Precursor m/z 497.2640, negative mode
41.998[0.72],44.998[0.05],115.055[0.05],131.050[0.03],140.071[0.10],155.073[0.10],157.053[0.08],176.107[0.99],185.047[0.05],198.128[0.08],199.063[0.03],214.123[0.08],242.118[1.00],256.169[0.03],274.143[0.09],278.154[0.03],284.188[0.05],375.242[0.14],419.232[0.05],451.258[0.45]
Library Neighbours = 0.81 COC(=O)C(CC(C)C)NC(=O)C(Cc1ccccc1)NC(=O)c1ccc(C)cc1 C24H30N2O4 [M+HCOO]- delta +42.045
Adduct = [M+HCOO]-
Candidate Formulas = C20H41FN4O2S2 (+0.7 ppm), C28H37FN2S (-0.8 ppm), C19H37F5N2O4 (-3.4 ppm), C15H36N10O4S (+3.6 ppm), C27H36N2O4 (-3.8 ppm); 42 CHNOPSFCl formulas within 5 ppm
Formula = C27H36N2O4
Diagnostic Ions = 41.998 = cyanate
Rdbe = 11
Smiles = COC(=O)C(CC(C)C)NC(=O)C(Cc1ccccc1)NC(=O)c1ccc(C(C)(C)C)cc1
Instrument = Orbitrap ID-X, MSn scans merged into one pseudo-MS2
Collision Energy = stepped or merged NCE 15/20/40/60
